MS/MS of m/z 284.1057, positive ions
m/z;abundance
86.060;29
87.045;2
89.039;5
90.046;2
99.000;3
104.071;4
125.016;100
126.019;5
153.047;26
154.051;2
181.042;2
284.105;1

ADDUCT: [M+H]+
FORMULA: C14H18ClNO3
FRAGMENTS: 153.047 C9H10Cl+; 125.016 C7H6Cl+; 104.071 C4H10NO2+; 89.039 C7H5+; 86.060 C4H8NO+
DIAGNOSTIC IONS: 125.016 = chlorobenzyl
GROUPS: carboxylic acid; amide; benzene ring; aryl chloride
SMILES: CC(Cc1cccc(Cl)c1)C(=O)NCCCC(=O)O
INSTRUMENT: Bruker timsTOF Pro 2
COLLISION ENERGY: stepped 20/40/60 eV
